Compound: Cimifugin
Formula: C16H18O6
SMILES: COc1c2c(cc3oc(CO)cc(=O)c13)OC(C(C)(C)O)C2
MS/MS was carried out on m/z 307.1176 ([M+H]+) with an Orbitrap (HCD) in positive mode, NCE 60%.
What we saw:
59.049 286 C3H7O+
133.065 93
161.060 139 C10H9O2+
177.055 231 C10H9O3+
189.055 103 C11H9O3+
205.050 131 C11H9O4+
207.065 126 C11H11O4+
221.045 477 C11H9O5+
233.045 342 C12H9O5+
234.053 99 C12H10O5+
235.060 488 C12H11O5+
259.060 999 C14H11O5+
